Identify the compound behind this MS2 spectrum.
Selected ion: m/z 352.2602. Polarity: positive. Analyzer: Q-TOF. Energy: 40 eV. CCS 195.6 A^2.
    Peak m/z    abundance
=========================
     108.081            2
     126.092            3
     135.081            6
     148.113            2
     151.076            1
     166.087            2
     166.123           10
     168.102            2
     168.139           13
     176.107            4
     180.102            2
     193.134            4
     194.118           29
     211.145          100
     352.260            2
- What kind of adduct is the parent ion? [M+H]+
- Give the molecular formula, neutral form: C19H33N3O3
- Deduced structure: CN(C(=O)CN1CCC(C2OCCC2C(N)=O)CC1)C1CCCCC1
